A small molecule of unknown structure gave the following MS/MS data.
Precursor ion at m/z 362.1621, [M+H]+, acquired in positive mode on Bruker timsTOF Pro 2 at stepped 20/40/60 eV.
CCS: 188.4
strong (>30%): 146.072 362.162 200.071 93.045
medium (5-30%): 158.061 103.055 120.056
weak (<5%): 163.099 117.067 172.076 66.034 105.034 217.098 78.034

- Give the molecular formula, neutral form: C20H19N5O2
- Translate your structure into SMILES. CC(NC(=O)CCc1ncc(-c2ccccc2)o1)c1nnc2ccccn12
